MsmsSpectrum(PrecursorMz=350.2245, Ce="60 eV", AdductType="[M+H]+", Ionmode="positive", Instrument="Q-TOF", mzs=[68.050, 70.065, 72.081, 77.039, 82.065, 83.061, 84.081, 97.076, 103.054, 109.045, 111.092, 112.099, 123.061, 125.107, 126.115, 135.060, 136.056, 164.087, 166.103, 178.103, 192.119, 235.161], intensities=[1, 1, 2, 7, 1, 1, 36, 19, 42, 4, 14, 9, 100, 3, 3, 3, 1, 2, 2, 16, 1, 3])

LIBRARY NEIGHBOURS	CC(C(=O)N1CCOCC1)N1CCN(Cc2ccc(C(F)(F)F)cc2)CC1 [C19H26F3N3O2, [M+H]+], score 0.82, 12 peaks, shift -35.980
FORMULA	C19H28FN3O2
PRECURSOR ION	C19H29FN3O2+
FRAGMENTS	178.103 C11H13FN+, 123.061 C8H8F+, 103.054 C8H7+, 97.076 C5H9N2+, 84.081 C5H10N+
GROUPS	amide, tertiary amine, benzene ring, piperazine, morpholine, aryl fluoride
NAME	2-{4-[2-(2-fluorophenyl)ethyl]piperazin-1-yl}-1-(morpholin-4-yl)propan-1-one
SMILES	CC(C(=O)N1CCOCC1)N1CCN(CCc2ccccc2F)CC1
